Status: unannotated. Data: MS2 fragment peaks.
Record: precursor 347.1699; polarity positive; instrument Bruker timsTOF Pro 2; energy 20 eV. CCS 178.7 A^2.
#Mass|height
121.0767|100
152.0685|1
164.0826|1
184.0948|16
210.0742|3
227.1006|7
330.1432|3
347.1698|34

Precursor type [M+H]+; M(neutral) = 347.1699 - 1.0073 = 346.1626 Da.
Accurate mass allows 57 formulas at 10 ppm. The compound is C15H21F3N4O2 (+2.8 ppm, 6 rings plus double bonds).
Explaining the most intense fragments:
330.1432 C15H19F3N3O2+, loss of ammonia (H3N)
227.1006 C8H14F3N2O2+, loss of C7H8N2
210.0742 C8H11F3NO2+, loss of C7H11N3
184.0948 C7H13F3NO+, loss of C8H9N3O
Structure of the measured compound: 4-methoxy-N-(4,5,6,7-tetrahydro-1H-indazol-7-yl)-4-(trifluoromethyl)piperidine-1-carboxamide, C15H21F3N4O2, COC1(C(F)(F)F)CCN(C(=O)NC2CCCc3cn[nH]c32)CC1.
